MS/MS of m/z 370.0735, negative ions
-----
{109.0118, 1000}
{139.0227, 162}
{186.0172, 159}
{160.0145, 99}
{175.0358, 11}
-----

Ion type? [M-H]-
What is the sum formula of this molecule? C17H16F3NO3S
Formula, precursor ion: C17H15F3NO3S-
Identify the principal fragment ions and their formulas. 186.0172 C8H3F3NO-, 160.0145 C7H3F3O-, 139.0227 C7H7OS-, 109.0118 C6H5S-
Ring/double-bond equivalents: 9
Structure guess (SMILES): COc1ccc(CNC(=O)c2cc3c(s2)CCOC3)c(C(F)(F)F)c1
Which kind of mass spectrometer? Bruker timsTOF Pro 2
CE: 60 eV
CCS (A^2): 190.1
